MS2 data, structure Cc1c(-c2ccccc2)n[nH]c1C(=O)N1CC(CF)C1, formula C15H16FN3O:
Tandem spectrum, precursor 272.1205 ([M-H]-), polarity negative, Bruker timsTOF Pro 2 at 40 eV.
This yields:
strong (>30%): 157.0771 [C10H9N2-] 212.0835 [C12H10N3O-]
medium (5-30%): 108.0329 [C5H4N2O-] 134.0357 [C6H4N3O-] 182.0731 [C8H9FN3O-] 184.0638 [C11H8N2O-] 185.0720 [C11H9N2O-] 272.1206 [C15H15FN3O-]
weak (<5%): 121.0778 141.0353 156.0694 [C10H8N2-] 210.0671 [C12H8N3O-] 223.0884 [C14H11N2O-]
Collision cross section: 167.9
